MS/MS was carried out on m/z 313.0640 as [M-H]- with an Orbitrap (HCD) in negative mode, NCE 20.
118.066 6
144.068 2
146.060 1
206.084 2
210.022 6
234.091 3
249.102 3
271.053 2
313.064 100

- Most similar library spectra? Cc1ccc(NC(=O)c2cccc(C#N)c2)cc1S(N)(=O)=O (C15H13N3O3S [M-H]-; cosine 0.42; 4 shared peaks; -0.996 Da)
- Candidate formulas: C10H15N6O2PS (-0.7 ppm), C18H15ClO3 (+1.0 ppm), C17H7FN6 (-1.1 ppm), C16H14N2O3S (-3.9 ppm); 35 CHNOPSFCl formulas within 5 ppm
- Give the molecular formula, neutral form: C16H14N2O3S
- Ion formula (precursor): C16H13N2O3S-
- Class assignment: Benzene and substituted derivatives / Benzenesulfonamides
- Library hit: Valdecoxib
- In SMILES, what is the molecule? c1ccc(-c2noc(C)c2-c2ccc(S(N)(=O)=O)cc2)cc1
